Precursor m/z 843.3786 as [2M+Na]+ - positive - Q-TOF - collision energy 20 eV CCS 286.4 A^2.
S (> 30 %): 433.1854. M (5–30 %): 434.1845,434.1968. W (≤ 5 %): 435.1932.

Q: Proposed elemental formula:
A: C22H26N4O4
Q: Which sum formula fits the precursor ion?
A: C44H52N8NaO8+
